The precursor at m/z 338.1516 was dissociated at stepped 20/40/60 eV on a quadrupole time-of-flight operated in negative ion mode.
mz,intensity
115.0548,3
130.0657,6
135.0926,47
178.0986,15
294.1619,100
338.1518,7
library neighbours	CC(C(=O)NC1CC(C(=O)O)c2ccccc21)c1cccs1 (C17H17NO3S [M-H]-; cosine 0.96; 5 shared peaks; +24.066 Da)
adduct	[M-H]-
formula	C19H21N3O3
neutral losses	CO2 (carbon dioxide) to 294.1619
smiles	Cc1nc(C(C)C)ncc1C(=O)NC1CC(C(=O)O)c2ccccc21
